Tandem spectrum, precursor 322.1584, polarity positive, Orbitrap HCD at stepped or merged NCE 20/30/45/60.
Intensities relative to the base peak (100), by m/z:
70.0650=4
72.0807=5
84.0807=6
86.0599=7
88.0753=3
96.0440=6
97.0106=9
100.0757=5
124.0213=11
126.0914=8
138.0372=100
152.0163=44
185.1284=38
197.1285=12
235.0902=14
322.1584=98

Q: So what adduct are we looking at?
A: [M+H]+
Q: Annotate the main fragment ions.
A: 185.1284 C9H17N2O2+; 152.0163 C7H6NOS+; 138.0372 C7H8NS+
Q: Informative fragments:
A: 100.0757 = methylene-morpholinium
Q: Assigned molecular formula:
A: C16H23N3O2S
Q: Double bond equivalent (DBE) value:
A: 7
Q: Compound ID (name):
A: 4-({4H,5H,6H-cyclopenta[d][1,3]thiazol-2-yl}methyl)-2-(pyrrolidine-1-carbonyl)morpholine
Q: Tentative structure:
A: O=C(C1CN(Cc2nc3c(s2)CCC3)CCO1)N1CCCC1
